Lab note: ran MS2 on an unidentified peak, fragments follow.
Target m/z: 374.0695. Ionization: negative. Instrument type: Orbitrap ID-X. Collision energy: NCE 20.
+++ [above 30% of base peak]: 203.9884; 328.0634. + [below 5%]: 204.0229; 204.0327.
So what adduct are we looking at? [M+HCOO]-. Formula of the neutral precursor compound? C12H16ClN5O2S. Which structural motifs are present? sulfonamide; benzene ring; aryl chloride. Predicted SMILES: Cc1cc(S(=O)(=O)NCc2nc(N(C)C)n[nH]2)ccc1Cl.
